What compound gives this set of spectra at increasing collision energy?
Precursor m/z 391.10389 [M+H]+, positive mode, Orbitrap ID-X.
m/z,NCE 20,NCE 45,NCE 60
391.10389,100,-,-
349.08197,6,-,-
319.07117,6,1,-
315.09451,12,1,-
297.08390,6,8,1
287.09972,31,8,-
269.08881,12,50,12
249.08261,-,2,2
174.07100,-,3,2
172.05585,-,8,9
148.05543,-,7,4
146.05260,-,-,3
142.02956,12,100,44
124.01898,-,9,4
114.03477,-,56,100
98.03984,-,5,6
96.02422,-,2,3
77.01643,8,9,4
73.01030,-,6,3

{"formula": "C18H16F2N4O2S", "smiles": "NC1=NC2(c3cc(NC(=O)c4ccc(F)cn4)ccc3F)COCC2CS1"}
